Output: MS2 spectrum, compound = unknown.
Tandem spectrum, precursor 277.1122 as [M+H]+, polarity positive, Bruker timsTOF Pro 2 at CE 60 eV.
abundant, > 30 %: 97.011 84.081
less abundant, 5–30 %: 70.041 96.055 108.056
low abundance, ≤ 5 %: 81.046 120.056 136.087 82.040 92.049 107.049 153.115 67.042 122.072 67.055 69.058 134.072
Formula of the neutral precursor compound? C13H16N4OS. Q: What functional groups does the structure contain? amide, piperidine, thiophene. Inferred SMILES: O=C(Cc1cccs1)N1CCCCC1c1nc[nH]n1.
